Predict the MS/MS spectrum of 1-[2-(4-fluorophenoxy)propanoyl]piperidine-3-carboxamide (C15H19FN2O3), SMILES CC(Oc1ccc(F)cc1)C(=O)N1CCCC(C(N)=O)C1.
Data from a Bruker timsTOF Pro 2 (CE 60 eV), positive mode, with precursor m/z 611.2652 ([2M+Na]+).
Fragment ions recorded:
ions <- data.frame(mz = c(149.070, 149.128, 152.086, 162.089, 205.097),
  intensity = c(100, 4, 7, 17, 4),
  ann = c("C6H10N2NaO+", NA, "C9H11FN+", "C8H13NNaO+", "C11H13N2O2+"))
Collision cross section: 233.7
